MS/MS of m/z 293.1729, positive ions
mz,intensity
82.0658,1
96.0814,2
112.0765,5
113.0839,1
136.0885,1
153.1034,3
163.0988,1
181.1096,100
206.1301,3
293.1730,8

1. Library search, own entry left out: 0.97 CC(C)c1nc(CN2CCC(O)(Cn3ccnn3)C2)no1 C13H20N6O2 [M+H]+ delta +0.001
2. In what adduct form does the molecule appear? [M+H]+
3. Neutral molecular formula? C13H20N6O2
4. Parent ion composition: C13H21N6O2+
5. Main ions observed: 181.1096 C8H13N4O+, 153.1034 C8H13N2O+, 112.0765 C6H10NO+
6. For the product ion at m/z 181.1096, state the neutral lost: C5H8N2O
7. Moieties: alcohol; tertiary amine; pyrrolidine
8. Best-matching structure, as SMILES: CCCc1nc(CN2CCC(O)(Cn3ccnn3)C2)no1
9. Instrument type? Bruker timsTOF Pro 2
10. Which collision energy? 20 eV
